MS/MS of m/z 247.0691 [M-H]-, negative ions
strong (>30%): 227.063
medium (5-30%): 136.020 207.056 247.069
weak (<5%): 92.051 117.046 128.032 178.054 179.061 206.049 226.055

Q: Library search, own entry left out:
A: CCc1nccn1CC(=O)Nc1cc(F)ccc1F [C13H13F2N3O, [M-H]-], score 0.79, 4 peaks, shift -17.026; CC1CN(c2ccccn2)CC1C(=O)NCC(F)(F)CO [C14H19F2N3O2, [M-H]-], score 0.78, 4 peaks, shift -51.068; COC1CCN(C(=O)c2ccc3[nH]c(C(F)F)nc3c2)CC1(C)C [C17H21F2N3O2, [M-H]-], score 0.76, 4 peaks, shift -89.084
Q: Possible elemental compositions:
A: C8H16N4OS2 (-0.7 ppm), C13H10F2N2O (+1.0 ppm), C10H17ClN2OS (+5.5 ppm), C13H13FN2S (-7.9 ppm); 19 CHNOPSFCl formulas within 10 ppm
Q: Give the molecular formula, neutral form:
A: C13H10F2N2O
Q: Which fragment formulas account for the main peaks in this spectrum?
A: 227.063 C13H8FN2O-; 207.056 C13H7N2O-; 136.020 C7H3FNO-
Q: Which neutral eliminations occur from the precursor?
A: FH (hydrogen fluoride) to 227.063
Q: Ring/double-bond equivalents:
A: 9
Q: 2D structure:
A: Fc1cccc(NC(=O)c2cccnc2C)c1F
Q: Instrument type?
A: Bruker timsTOF Pro 2
Q: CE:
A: stepped 20/40/60 eV
Q: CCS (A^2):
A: 150.6
